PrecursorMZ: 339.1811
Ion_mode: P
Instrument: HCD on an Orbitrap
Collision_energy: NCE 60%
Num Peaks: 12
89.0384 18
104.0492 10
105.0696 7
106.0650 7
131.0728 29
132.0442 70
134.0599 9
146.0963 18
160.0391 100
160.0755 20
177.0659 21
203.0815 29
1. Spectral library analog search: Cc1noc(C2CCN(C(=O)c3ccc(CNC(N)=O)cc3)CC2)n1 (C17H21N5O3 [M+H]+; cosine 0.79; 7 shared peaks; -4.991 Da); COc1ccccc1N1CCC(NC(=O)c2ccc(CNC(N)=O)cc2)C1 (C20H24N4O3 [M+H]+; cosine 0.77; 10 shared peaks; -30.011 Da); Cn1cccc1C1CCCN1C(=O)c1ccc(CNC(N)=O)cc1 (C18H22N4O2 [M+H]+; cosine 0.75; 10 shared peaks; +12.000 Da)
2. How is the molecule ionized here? [M+H]+
3. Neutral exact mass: 338.1743
4. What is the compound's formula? C19H22N4O2
5. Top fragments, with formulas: 203.0815 C11H11N2O2+, 177.0659 C9H9N2O2+, 160.0391 C9H6NO2+, 132.0442 C8H6NO+, 131.0728 C9H9N+
6. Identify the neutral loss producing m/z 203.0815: C8H12N2
7. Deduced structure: c1cc(C(=O)N2CCN(C)c3ccccc3C2)ccc1CNC(N)=O
